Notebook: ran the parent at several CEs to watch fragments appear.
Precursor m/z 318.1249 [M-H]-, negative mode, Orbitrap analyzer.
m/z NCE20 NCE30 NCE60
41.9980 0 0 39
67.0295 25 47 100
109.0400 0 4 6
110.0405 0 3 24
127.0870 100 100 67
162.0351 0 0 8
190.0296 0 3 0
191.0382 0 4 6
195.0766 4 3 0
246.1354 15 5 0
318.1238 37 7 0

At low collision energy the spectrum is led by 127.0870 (C6H11N2O-); at high energy, 67.0295 (C3H3N2-) takes over.
formula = C16H18FN3O3
smiles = NC(=O)C1CCN(C2CC(=O)N(c3cccc(F)c3)C2=O)CC1
